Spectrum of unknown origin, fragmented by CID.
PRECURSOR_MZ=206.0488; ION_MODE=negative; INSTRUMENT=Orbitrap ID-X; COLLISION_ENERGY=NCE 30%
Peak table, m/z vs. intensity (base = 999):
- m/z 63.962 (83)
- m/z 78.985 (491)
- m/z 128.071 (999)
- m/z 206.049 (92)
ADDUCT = [M-H]-
NEUTRAL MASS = 207.0565
PRECURSOR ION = C7H12NO4S-
FRAGMENTS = 128.071 C6H10NO2-, 78.985 CH3O2S-, 63.962 O2S-
FORMULA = C7H13NO4S
RDBE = 2
GROUPS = carboxylic acid, sulfonamide, piperidine
SMILES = CS(=O)(=O)N1CCCCC1C(=O)O
